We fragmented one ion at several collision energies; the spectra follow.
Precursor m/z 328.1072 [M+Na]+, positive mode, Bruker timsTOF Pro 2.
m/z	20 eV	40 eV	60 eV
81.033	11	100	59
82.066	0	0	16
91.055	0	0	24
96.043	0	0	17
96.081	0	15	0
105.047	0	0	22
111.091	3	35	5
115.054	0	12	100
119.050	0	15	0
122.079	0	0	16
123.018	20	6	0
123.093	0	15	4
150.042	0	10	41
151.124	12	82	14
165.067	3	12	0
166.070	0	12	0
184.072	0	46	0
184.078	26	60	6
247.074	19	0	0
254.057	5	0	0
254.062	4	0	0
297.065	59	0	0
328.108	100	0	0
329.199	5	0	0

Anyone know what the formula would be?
C15H16FN3O3
Please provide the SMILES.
CNC(=O)NC(=O)CN(Cc1ccco1)c1cccc(F)c1
